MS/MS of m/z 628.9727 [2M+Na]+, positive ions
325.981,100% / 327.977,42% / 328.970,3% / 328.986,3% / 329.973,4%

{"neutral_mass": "302.9903", "formula": "C10H10ClN3O2S2", "instrument": "Bruker timsTOF Pro 2", "collision_energy": "20 eV", "ccs": "235.8"}
